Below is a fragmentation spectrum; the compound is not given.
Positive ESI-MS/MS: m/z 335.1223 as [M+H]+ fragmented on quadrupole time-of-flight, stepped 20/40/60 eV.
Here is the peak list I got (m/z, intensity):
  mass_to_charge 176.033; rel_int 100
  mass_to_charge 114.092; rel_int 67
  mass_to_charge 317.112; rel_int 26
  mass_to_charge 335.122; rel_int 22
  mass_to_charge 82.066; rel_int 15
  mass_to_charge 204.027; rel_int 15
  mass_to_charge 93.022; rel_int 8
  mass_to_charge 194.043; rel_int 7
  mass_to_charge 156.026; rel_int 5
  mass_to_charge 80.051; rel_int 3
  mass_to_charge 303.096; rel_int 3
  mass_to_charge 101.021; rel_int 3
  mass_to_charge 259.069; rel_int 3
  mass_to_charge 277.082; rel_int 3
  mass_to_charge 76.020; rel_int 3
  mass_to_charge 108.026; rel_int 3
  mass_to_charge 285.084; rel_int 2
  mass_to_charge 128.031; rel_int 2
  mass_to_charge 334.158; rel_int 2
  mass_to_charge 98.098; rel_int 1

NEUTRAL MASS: 334.1140
NEUTRAL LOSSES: H2O (water) to 317.112; CH4O (methanol) to 303.096
FORMULA: C14H17F3N2O4
RDBE: 6
SMILES: COC1CC(CO)N(C(=O)c2ccc(OCC(F)(F)F)cn2)C1
NAME: [(2S,4R)-4-methoxy-1-[5-(2,2,2-trifluoroethoxy)pyridine-2-carbonyl]pyrrolidin-2-yl]methanol
